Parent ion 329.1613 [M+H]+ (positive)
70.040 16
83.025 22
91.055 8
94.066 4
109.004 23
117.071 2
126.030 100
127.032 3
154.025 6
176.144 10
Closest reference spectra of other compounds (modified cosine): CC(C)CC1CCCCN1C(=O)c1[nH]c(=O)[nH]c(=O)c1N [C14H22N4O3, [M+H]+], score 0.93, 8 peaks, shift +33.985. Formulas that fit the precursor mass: C10H20N10OS (-0.6 ppm), C17H20N4O3 (+1.5 ppm), C15H17FN8 (-6.1 ppm); 44 CHNOPSFCl formulas within 10 ppm. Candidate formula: C17H20N4O3. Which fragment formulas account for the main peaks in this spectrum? 176.144 C12H18N+, 154.025 C5H4N3O3+, 126.030 C4H4N3O2+, 109.004 C4HN2O2+, 94.066 C6H8N+, 91.055 C7H7+, 83.025 C3H3N2O+. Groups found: amide; benzene ring; pyrimidine. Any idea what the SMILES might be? Nc1c(C(=O)Nc2cccc(C3CCCCC3)c2)[nH]c(=O)[nH]c1=O. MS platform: Bruker timsTOF Pro 2. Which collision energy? 60 eV. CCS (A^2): 188.3.
